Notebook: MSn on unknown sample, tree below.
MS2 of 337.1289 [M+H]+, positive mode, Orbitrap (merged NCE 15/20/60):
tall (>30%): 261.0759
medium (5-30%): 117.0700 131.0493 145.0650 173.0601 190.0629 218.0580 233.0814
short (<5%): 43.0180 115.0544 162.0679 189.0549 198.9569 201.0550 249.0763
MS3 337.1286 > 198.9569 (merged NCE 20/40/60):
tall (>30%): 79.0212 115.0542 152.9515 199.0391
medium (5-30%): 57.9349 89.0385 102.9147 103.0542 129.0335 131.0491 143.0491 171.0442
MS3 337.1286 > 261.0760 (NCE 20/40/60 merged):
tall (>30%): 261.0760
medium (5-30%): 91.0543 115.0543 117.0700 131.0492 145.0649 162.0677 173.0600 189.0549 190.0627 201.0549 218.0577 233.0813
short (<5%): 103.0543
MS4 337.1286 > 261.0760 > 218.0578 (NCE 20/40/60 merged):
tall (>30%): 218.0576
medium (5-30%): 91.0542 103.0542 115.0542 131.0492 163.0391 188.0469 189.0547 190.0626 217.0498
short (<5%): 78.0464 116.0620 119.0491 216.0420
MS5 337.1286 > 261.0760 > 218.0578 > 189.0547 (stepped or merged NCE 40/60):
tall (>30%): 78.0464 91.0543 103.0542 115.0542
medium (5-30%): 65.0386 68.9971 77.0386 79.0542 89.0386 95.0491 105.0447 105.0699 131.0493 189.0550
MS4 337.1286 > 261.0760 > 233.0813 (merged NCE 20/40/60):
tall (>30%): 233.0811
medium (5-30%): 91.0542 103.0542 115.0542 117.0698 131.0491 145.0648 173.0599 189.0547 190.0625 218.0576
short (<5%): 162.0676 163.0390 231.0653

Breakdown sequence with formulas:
C17H21O7+ -(C3H8O2)-> C14H13O5+ -(C2H3O)-> C12H10O4+ -(CHO)-> C11H9O3+
C17H21O7+ -(C3H8O2)-> C14H13O5+ -(CO)-> C13H13O4+
Question: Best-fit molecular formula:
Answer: C17H20O7
Question: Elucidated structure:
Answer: COCCOCCc1c(C)c2cc(OC)c(O)c(C=O)c2oc1=O
